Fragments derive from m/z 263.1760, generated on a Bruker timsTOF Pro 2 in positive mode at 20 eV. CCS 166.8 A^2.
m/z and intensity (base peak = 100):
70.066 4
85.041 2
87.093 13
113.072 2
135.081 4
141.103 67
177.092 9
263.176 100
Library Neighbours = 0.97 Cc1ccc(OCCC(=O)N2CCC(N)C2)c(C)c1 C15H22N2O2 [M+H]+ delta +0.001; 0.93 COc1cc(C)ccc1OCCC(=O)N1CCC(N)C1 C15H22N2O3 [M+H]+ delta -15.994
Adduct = [M+H]+
Formula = C15H22N2O2
Fragments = 177.092 C11H13O2+; 141.103 C7H13N2O+; 87.093 C4H11N2+
Rdbe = 6
Groups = amide, primary amine, benzene ring, pyrrolidine
Smiles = Cc1cccc(OCCC(=O)N2CCC(N)C2)c1C
Name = 1-[(3R)-3-aminopyrrolidin-1-yl]-3-(2,3-dimethylphenoxy)propan-1-one
